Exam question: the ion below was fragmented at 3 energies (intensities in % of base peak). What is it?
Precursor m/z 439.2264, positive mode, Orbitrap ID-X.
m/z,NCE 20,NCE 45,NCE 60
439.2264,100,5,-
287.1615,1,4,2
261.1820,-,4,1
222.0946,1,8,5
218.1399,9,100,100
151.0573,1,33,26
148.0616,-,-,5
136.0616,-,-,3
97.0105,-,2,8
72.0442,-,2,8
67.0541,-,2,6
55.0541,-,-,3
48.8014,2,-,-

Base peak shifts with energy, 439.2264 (C23H31N6OS+) first, then 218.1399 (C11H16N5+) at the top of the ramp.
ADDUCT	[M+H]+
FRAGMENTS	218.1399 C11H16N5+; 151.0573 C9H11S+
FORMULA	C23H30N6OS
SMILES	O=C(NCCn1ncc2c(N3CCCCCC3)ncnc21)C1(c2cccs2)CCCC1
